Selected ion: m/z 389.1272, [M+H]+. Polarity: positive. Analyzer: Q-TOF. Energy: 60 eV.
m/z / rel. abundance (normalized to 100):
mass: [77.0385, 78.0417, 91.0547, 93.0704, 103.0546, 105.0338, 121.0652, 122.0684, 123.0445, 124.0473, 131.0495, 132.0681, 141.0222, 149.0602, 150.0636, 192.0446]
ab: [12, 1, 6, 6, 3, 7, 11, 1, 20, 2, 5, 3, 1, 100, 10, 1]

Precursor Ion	C20H22ClN2O4+
Formula	C20H21ClN2O4
Rdbe	11
Groups	amide, aniline nitrogen, benzene ring, morpholine, aryl chloride
Smiles	O=C(Cc1ccc2c(c1)OCCO2)Nc1cc(Cl)ccc1N1CCOCC1
